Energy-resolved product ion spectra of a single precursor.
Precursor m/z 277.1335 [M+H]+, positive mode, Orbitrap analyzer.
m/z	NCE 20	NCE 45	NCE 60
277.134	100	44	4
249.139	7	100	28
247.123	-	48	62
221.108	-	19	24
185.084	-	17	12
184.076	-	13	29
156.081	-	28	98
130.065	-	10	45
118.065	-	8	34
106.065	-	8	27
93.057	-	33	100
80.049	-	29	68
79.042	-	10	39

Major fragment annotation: 249.139 C17H17N2+; 247.123 C17H15N2+; 221.108 C15H13N2+; 185.084 C12H11NO+; 184.076 C12H10NO+; 156.081 C11H10N+; 130.065 C9H8N+; 118.065 C8H8N+. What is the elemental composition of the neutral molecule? C18H16N2O. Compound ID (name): SC66. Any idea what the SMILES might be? c1cnccc1C=C1CCCC(=Cc2ccncc2)C1=O.
